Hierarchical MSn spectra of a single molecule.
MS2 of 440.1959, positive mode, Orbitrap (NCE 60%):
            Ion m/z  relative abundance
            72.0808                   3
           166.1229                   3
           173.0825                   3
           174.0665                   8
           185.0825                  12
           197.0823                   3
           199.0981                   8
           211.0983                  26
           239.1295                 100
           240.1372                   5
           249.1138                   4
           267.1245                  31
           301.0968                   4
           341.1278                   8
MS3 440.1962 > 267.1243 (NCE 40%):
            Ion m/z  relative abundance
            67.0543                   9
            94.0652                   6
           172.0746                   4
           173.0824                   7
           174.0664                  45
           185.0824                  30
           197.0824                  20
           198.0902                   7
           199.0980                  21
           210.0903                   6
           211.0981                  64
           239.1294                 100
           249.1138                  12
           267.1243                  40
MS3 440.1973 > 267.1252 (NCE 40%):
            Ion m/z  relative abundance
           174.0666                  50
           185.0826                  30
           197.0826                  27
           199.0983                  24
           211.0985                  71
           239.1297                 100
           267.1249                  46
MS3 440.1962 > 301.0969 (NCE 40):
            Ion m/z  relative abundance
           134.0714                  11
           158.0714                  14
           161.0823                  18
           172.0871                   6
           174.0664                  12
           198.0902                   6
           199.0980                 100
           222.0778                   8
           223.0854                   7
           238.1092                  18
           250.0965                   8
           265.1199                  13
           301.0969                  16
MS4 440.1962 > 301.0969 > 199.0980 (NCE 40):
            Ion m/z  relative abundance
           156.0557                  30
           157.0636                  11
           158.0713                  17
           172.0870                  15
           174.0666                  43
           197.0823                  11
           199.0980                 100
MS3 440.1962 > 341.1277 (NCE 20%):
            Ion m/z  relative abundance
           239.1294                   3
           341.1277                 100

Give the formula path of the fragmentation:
C22H27ClN7O+ -(C7H12ClN3)-> C15H15N4O+
C22H27ClN7O+ -(C8H13NO)-> C14H14ClN6+ -(C3H3ClN2)-> C11H11N4+
C22H27ClN7O+ -(C5H9NO)-> C17H18ClN6+
Adduct	[M+H]+
Formula	C22H26ClN7O
Smiles	O=C(C1CCCN(c2ccc3[nH]c(C4(n5cc(Cl)cn5)CC4)nc3n2)C1)N1CCCC1
